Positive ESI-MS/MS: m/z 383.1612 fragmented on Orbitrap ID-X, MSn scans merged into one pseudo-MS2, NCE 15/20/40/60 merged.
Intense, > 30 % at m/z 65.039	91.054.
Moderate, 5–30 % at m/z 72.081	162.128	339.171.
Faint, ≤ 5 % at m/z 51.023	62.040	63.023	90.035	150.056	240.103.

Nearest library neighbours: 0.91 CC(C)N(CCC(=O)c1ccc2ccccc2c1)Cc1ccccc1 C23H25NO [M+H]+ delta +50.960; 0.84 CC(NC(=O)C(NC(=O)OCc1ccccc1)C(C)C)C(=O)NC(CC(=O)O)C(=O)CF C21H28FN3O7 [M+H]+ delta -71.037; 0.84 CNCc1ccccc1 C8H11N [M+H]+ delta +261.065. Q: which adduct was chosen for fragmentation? [M+H]+. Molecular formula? C18H23FN2O6. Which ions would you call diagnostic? 91.054 = benzyl/tropylium; 72.081 = valine immonium. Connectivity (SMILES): CC(C)C(NC(=O)OCc1ccccc1)C(=O)NC(CC(=O)O)C(=O)CF.
